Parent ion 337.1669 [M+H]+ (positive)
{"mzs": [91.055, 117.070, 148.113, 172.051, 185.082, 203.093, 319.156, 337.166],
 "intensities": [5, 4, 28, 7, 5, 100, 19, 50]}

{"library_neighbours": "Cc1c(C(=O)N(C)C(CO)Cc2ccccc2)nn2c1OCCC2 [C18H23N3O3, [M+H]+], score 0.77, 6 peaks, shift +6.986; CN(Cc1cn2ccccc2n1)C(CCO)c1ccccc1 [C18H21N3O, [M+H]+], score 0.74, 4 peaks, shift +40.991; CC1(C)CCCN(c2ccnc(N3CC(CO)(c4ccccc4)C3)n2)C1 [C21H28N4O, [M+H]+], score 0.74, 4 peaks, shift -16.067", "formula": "C19H20N4O2", "fragments": "319.156 C19H19N4O+, 203.093 C10H11N4O+, 172.051 C9H6N3O+, 148.113 C10H14N+, 91.055 C7H7+", "groups": "amide, alcohol, benzene ring", "smiles": "CN(C(=O)c1ncn(-c2ccccc2)n1)C(CO)Cc1ccccc1", "name": "N-(1-hydroxy-3-phenylpropan-2-yl)-N-methyl-1-phenyl-1H-1,2,4-triazole-3-carboxamide", "instrument": "Bruker timsTOF Pro 2", "collision_energy": "20 eV"}
